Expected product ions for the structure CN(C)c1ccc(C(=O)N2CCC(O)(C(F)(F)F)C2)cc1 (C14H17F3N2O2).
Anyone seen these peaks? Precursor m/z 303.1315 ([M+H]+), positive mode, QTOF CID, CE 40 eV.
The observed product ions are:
[77.039, 2]; [79.055, 3]; [91.036, 7]; [105.058, 3]; [109.026, 6]; [120.081, 11]; [134.060, 9]; [139.037, 3]; [144.026, 3]; [148.076, 100]; [154.012, 2]; [182.043, 14]
CCS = 166.0
